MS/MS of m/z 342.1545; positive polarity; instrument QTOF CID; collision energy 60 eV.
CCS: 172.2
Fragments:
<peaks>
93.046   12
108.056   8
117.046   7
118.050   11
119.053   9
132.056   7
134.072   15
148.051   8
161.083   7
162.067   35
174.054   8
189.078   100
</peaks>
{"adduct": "[M+H]+", "formula": "C15H18F3N5O", "smiles": "Cc1nn(C)c(-n2cccn2)c1C(=O)N1CCC(C(F)(F)F)CC1"}
